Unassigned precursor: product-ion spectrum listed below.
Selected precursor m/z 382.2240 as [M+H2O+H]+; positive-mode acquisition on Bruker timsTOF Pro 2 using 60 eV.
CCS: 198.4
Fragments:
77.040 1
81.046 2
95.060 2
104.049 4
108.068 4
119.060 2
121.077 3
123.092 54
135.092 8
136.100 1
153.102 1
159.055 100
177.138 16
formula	C21H25N5O
smiles	Cn1nc(C(=O)N2CC(C)(C)C2c2nccn2CC2CC2)c2ccccc21
name	3-{2-[1-(cyclopropylmethyl)-1H-imidazol-2-yl]-3,3-dimethylazetidine-1-carbonyl}-1-methyl-1H-indazole
